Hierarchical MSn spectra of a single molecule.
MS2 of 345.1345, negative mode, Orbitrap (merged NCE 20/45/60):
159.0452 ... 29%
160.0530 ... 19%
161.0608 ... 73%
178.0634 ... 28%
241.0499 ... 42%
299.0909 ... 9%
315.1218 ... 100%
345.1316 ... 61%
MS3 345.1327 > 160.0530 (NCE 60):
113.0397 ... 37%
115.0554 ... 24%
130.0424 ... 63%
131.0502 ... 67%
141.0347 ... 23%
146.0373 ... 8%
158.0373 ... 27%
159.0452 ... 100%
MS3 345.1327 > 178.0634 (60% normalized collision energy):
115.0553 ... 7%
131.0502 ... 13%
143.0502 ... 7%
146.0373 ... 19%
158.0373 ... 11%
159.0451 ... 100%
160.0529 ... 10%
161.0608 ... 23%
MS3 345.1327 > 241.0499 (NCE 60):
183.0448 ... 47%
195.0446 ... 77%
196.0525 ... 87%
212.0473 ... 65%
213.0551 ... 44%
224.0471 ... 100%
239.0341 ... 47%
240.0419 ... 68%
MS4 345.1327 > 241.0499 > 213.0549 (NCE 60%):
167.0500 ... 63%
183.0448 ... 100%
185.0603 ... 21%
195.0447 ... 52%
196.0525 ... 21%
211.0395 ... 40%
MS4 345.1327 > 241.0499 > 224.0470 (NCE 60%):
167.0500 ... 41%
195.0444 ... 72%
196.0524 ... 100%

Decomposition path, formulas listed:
C19H21O6- -(C9H13O4)-> C10H8O2-
C19H21O6- -(C9H11O3)-> C10H10O3-
Q: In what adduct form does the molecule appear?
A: [M-H]-
Q: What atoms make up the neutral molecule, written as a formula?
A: C19H22O6
Q: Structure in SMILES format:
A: COc1cc(CC2COC(c3ccc(O)c(O)c3)C2CO)ccc1O
Q: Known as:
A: Taxiresinol
